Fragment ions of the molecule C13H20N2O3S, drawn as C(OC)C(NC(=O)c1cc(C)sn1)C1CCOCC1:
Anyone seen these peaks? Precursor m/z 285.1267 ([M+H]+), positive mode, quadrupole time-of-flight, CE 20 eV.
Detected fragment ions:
mz[93.070]=6 = C7H9+; mz[111.081]=13 = C7H11O+; mz[126.001]=13 = C5H4NOS+; mz[143.028]=11 = C5H7N2OS+; mz[143.107]=5 = C8H15O2+; mz[155.028]=10 = C6H7N2OS+; mz[253.101]=100 = C12H17N2O2S+; mz[285.127]=19 = C13H21N2O3S+
Ion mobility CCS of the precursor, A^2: 165.6
